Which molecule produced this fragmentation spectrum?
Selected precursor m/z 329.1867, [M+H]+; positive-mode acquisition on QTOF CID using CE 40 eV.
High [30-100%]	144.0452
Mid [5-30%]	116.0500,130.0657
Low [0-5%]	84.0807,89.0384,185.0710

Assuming [M+H]+, what neutral mass results? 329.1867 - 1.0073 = 328.1794 Da.
Accurate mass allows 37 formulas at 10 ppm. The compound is C19H24N2O3 (+2.2 ppm, 9 rings plus double bonds).
Main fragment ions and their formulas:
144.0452 C9H6NO+, loss of C10H19NO2
130.0657 C9H8N+, loss of C10H17NO3
116.0500 C8H6N+, loss of C11H19NO3
The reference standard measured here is 7-{4-[(oxolan-2-yl)methoxy]piperidine-1-carbonyl}-1H-indole, C19H24N2O3, O=C(c1cccc2cc[nH]c12)N1CCC(OCC2CCCO2)CC1.
